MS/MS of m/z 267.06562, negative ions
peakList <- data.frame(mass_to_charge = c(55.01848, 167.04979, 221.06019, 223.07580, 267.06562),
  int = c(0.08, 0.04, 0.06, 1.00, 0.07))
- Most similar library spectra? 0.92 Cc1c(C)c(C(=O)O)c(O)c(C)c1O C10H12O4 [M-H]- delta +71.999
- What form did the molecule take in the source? [M-H]-
- Which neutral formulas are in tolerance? C11H13ClN4O2 (+0.7 ppm), C10H13N4O3P (+1.4 ppm), C16H12O4 (-2.5 ppm), C10H21O2PS2 (+3.1 ppm); 16 CHNOPSFCl formulas within 5 ppm
- What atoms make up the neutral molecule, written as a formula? C16H12O4
- Assigned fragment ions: 223.07580 C15H11O2-; 221.06019 C15H9O2-; 55.01848 C3H3O-
- Which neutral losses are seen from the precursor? CO2 (carbon dioxide) to 223.07580; CH2O2 (formic acid (or H2O + CO)) to 221.06019
- How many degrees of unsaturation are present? 11
- Class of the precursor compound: Benzofurans / Dibenzofurans
- Annotated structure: c1c(C(=O)CCC(=O)O)ccc2oc3ccccc3c12
- Structure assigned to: Furobufen
- MS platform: Orbitrap ID-X
- Collision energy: merged NCE 15/20/60
